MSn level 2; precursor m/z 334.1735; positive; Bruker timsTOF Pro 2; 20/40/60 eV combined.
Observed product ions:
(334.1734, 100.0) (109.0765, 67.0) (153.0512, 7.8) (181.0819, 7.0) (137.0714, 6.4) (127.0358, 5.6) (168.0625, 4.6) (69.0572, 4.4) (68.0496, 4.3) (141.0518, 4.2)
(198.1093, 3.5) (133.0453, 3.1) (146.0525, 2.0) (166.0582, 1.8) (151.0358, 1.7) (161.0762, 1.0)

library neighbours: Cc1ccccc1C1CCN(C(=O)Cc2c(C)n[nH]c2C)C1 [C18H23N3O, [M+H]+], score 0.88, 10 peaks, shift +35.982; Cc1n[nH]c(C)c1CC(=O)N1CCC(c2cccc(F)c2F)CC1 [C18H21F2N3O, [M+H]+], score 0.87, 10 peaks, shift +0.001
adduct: [M+H]+
formula: C18H21F2N3O
fragments: 181.0819 C11H11F2+, 168.0625 C9H8F2N+, 153.0512 C9H7F2+, 137.0714 C7H9N2O+, 127.0358 C7H5F2+, 109.0765 C6H9N2+, 69.0572 C4H7N+, 68.0496 C4H6N+
name: 2-(3,5-dimethyl-1H-pyrazol-4-yl)-1-(1-ethyl-6,7-difluoro-1,2,3,4-tetrahydroisoquinolin-2-yl)ethan-1-one
smiles: CCC1c2cc(F)c(F)cc2CCN1C(=O)Cc1c(C)n[nH]c1C
